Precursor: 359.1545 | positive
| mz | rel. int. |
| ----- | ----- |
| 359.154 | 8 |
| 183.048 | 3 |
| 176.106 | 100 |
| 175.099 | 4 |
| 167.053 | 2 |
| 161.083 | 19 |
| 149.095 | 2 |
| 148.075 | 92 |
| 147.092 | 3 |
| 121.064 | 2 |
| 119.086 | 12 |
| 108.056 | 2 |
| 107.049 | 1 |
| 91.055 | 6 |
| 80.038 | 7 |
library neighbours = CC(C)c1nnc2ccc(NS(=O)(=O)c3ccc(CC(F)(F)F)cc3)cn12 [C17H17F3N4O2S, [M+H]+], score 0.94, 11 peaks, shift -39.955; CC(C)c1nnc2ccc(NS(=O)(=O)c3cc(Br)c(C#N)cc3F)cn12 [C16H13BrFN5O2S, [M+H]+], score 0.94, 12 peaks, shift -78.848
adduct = [M+H]+
formula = C18H22N4O2S
diagnostic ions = 91.055 = benzyl/tropylium
smiles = CC(C)c1ccc(S(=O)(=O)Nc2ccc3nnc(C(C)C)n3c2)cc1
instrument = Bruker timsTOF Pro 2
collision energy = 40 eV
ccs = 190.8
